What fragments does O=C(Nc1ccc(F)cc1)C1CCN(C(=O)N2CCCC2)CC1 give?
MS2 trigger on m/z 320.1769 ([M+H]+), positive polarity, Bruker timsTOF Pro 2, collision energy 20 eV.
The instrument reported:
98.0604 57 C5H8NO+
112.0762 87 C6H10NO+
162.0721 21 C10H9FN+
205.1143 39 C12H14FN2+
206.1101 11 C11H13FN3+
209.1292 52 C11H17N2O2+
249.1043 66 C13H14FN2O2+
320.1775 100 C17H23FN3O2+
CCS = 177.0
